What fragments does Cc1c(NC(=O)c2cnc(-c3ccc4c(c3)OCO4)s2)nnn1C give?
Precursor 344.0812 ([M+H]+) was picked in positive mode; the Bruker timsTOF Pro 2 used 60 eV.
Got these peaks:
idx,mass/charge,abundance (%)
1,147.032,100
2,148.039,63
3,204.012,45
4,146.024,40
5,148.022,27
6,178.009,19
7,136.056,14
8,121.029,10
9,177.001,8
10,95.029,8
11,206.020,8
12,104.049,7
13,176.018,7
14,174.001,5
15,83.060,5
16,121.010,4
17,118.042,4
18,203.098,4
19,160.039,4
20,165.001,4
